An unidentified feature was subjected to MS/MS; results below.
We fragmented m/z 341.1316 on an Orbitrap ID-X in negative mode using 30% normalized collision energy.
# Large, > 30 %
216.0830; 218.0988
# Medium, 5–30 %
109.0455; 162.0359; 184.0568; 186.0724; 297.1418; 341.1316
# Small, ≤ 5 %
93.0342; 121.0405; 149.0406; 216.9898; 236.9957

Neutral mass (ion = [M-H]-): 341.1316 + 1.0073 = 342.1389 Da.
There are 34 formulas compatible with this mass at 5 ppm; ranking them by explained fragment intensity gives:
C19H19FN2O3 +2.6 ppm, 98%
C16H20F2N2O4 -0.7 ppm, 92%
C10H24FN6O2PS -4.2 ppm, 92%
C9H17F3N8O3 +3.8 ppm, 91%
Final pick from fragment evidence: C19H19FN2O3, at +2.6 ppm, RDBE 11.
Fragment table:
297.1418 C18H18FN2O-, loss of carbon dioxide (CO2)
218.0988 C13H13FNO-, loss of C6H5NO2
186.0724 C12H9FN-, loss of C7H9NO3
162.0359 C9H5FNO-, loss of C10H13NO2
109.0455 C7H6F-, loss of C12H12N2O3
Pieces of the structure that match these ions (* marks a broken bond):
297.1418 *c1cccc(C(=O)N2CCCCC2Cc2ccc(F)cc2)n1
218.0988 *C(=O)N1CCCCC1Cc1ccc(F)cc1
109.0455 *Cc1ccc(F)cc1
Correct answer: O=C(O)c1cccc(C(=O)N2CCCCC2Cc2ccc(F)cc2)n1 with formula C19H19FN2O3
